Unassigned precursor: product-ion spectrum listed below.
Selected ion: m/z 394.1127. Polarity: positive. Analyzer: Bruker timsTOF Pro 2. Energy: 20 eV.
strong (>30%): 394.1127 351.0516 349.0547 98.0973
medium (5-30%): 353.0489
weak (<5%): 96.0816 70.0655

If [M+H]+ is correct, the neutral compound is 394.1127 - 1.0073 = 393.1054 Da.
Taking C16H25Cl2N3O2S from the 144 candidates at 10 ppm (+2.5 ppm error, RDBE 5).
Given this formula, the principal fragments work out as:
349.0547 C14H19Cl2N2O2S+, loss of dimethylamine or ethylamine (C2H7N)
98.0973 C6H12N+, loss of C10H14Cl2N2O2S
96.0816 C6H10N+, loss of C10H16Cl2N2O2S
70.0655 C4H8N+, loss of C12H18Cl2N2O2S
These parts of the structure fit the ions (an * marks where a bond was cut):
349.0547 *CCN(C1CCN(C)CC1)S(=O)(=O)c1ccc(Cl)c(Cl)c1
98.0973 *C1CCN(C)CC1
96.0816 *C1CCN(C)CC1
70.0655 *CCN(C)C
Note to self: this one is CN(C)CCN(C1CCN(C)CC1)S(=O)(=O)c1ccc(Cl)c(Cl)c1, C16H25Cl2N3O2S.
